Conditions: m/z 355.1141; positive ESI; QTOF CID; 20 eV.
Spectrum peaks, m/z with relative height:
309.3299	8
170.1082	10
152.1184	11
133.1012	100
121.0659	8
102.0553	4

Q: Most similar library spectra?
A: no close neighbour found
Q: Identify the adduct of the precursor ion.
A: [M+NH4]+
Q: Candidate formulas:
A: C16H19NO3S2 (-1.1 ppm), C11H11F4N5O3 (+1.4 ppm), C17H12FN5S (+1.6 ppm), C11H23Cl2FNO3P (+7.7 ppm); 81 CHNOPSFCl formulas within 10 ppm
Q: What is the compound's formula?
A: C16H19NO3S2
Q: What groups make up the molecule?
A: amide, sulfone, benzene ring, thiophene
Q: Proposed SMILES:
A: Cc1cc(C)c(CNC(=O)c2sccc2S(C)(=O)=O)c(C)c1
